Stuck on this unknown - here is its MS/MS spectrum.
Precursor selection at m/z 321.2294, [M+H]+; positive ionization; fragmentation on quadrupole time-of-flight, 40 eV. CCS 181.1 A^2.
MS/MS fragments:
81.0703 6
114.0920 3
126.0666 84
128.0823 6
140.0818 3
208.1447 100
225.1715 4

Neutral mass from [M+H]+: 321.2294 - 1.0073 = 320.2221 Da.
Filtering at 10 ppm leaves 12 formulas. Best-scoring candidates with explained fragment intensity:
C15H33N2O3P -2.4 ppm, 100%
C17H28N4O2 +2.8 ppm, 100%
C16H33ClN2O2 -2.9 ppm, 53%
C12H29ClN8 +5.5 ppm, 56%
C10H25FN10O +7.6 ppm, 100%
Parsimony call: C17H28N4O2 (+2.8 ppm, RDBE 6) beats C15H33N2O3P, which covers the fragments equally but needs more heteroatom kinds.
Observed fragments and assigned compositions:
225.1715 C11H21N4O+, loss of C6H8O
208.1447 C11H18N3O+, loss of C6H11NO
128.0823 C5H10N3O+, loss of C12H19NO
126.0666 C5H8N3O+, loss of C12H21NO
81.0703 C6H9+, loss of C11H20N4O2
Substructures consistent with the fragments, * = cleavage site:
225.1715 *NC1CCCCC1Cc1nn(C)c(=O)n1C
208.1447 *C1CCCCC1Cc1nn(C)c(=O)n1C
128.0823 *Cc1nn(C)c(=O)n1C
126.0666 *Cc1nn(C)c(=O)n1C
Annotation: CC1CC(C(=O)NC2CCCCC2Cc2nn(C)c(=O)n2C)C1, C17H28N4O2
